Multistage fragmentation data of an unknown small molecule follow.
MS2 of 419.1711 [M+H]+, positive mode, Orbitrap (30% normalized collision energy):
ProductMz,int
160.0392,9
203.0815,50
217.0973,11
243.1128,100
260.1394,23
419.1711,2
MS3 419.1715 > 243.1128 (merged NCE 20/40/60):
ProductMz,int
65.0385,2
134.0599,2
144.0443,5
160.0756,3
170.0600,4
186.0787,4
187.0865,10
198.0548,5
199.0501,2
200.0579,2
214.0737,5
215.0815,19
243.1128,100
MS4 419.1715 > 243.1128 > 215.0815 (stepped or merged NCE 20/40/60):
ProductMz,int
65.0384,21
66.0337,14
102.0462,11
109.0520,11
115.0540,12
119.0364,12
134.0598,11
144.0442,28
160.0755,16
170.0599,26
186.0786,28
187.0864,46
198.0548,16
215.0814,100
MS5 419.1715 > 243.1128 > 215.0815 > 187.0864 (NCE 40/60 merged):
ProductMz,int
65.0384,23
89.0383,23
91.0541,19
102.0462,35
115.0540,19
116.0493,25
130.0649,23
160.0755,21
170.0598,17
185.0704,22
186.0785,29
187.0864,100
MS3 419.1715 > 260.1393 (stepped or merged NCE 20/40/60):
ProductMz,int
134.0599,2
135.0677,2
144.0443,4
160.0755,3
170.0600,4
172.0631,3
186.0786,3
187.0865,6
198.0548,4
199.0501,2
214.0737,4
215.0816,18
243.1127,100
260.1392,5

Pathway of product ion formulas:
C23H23N4O4+ -(C9H8N2O2)-> C14H15N2O2+ -(C2H4)-> C12H11N2O2+ -(CO)-> C11H11N2O+
C23H23N4O4+ -(C9H5NO2)-> C14H18N3O2+
Assigned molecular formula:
C23H22N4O4
Connectivity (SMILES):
CCOc1ccc(-c2ccc(=O)n(CCNC(=O)Cc3noc4ccccc34)n2)cc1
